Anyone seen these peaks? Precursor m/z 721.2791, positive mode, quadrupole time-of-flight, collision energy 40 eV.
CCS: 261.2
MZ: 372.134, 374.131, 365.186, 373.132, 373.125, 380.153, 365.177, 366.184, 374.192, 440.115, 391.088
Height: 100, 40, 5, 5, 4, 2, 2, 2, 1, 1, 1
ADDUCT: [2M+Na]+
FORMULA: C19H24ClNO3
